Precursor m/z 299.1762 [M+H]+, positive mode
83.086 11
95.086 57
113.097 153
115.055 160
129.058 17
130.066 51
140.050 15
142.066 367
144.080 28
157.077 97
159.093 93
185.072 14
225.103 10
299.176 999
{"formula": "C18H22N2O2", "rdbe": "9", "smiles": "CCC1(C(=O)NCc2cnc3ccccc3c2)CCOCC1", "name": "4-ethyl-N-[(quinolin-3-yl)methyl]oxane-4-carboxamide", "instrument": "Bruker timsTOF Pro 2", "collision_energy": "20/40/60 eV combined", "ccs": "173.8"}
